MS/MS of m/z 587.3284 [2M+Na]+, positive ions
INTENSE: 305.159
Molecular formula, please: C13H22N4O3
Which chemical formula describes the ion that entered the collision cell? C26H44N8NaO6+
Fragmentation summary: 305.159 C13H22N4NaO3+
Instrument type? Bruker timsTOF Pro 2
Energy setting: 20/40/60 eV combined
Collision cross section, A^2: 245.8
